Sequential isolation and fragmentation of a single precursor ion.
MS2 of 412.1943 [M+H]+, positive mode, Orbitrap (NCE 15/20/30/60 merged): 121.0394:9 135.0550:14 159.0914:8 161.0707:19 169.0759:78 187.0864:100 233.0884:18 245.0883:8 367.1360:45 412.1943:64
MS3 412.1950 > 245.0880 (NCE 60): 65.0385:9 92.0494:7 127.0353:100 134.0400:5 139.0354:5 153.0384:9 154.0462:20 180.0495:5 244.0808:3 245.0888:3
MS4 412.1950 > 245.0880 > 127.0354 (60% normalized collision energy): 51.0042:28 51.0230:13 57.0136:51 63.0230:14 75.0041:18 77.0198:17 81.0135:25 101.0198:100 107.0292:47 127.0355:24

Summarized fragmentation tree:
C22H24F2N5O+ -(C8H13N3O)-> C14H11F2N2+
FORMULA: C22H23F2N5O
SMILES: CN(C)C(=O)c1cccnc1N1CCC(c2ncc(-c3ccc(F)c(F)c3)[nH]2)CC1
